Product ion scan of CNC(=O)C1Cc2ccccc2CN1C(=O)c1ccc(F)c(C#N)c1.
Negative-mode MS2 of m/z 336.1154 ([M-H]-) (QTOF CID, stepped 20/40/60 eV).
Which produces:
| m/z | rel. int. |
|---|---|
| 74.004 | 185 |
| 100.019 | 589 |
| 115.055 | 65 |
| 120.026 | 999 |
| 130.067 | 98 |
| 158.062 | 516 |
| 172.077 | 113 |
| 177.047 | 47 |
| 197.072 | 44 |
| 215.083 | 973 |
| 279.095 | 95 |
| 336.116 | 401 |
CCS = 186.7
